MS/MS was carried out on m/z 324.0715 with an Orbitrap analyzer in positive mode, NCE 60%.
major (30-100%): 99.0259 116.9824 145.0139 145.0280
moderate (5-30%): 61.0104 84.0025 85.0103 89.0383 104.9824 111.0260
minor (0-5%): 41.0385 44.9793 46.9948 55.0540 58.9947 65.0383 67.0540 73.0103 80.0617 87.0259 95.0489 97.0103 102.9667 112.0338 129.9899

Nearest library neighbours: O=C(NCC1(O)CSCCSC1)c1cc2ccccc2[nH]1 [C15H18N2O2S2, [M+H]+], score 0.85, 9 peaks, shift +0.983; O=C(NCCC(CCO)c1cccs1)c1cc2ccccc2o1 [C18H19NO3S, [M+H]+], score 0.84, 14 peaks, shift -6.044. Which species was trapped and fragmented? [M+H]+. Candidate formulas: C15H17NO3S2 (-2.4 ppm), C8H14FN7O2S2 (+2.4 ppm), C8H19Cl2N3O6 (-2.7 ppm), C13H8F3N5O2 (+3.8 ppm), C8H14F4N3O4P (-4.9 ppm); 33 CHNOPSFCl formulas within 5 ppm. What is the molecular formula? C15H17NO3S2. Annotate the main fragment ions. 145.0280 C9H5O2+; 145.0139 C6H9S2+; 116.9824 C4H5S2+; 111.0260 C6H7S+; 104.9824 C3H5S2+; 99.0259 C5H7S+; 85.0103 C4H5S+; 61.0104 C2H5S+. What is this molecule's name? N-[(6-Hydroxy-1,4-dithiepan-6-yl)methyl]-1-benzofuran-2-carboxamide. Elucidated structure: O=C(NCC1(O)CSCCSC1)c1cc2ccccc2o1.
